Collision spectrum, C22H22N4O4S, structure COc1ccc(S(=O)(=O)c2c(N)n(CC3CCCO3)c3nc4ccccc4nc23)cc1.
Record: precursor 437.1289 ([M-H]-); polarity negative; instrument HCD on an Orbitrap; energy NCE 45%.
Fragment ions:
# mz	abundance
171.0113	100
193.0510	19
207.0667	3
209.0825	3
239.1055	26
265.1084	54
338.0471	3
353.0703	35
357.1350	3
358.1426	3
437.1283	14
